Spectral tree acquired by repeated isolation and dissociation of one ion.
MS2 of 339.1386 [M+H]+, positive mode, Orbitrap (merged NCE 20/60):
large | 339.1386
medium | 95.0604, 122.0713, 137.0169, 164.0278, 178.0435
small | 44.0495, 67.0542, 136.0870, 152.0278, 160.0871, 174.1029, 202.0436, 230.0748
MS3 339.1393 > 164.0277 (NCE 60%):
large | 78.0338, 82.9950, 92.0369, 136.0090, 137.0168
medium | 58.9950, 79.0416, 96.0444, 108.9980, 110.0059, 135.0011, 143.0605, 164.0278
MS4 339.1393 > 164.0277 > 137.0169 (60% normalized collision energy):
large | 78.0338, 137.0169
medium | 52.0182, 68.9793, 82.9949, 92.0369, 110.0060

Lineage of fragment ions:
C17H19N6S+ -(C10H13N3)-> C7H6N3S+ -(CHN)-> C6H5N2S+
Q: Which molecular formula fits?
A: C17H18N6S
Q: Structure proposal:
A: c1ncc(C)c(N2CC3CN(c4nc5cnccc5s4)CC3C2)n1
